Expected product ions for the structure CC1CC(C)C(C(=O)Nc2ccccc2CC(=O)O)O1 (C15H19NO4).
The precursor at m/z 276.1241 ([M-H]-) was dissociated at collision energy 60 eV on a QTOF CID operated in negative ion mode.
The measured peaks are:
106.0657 999
116.0502 220
132.0453 91
144.0821 32
170.0935 39
172.0774 40
